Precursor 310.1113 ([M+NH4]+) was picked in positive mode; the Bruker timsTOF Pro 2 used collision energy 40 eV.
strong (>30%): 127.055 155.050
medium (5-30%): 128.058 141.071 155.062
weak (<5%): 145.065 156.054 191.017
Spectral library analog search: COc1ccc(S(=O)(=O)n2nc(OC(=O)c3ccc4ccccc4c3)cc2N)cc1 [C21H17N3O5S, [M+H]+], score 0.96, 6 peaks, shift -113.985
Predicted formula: C15H16O4S
Functional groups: carboxylic acid; sulfone; benzene ring
Annotated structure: CCCC(C(=O)O)S(=O)(=O)c1ccc2ccccc2c1
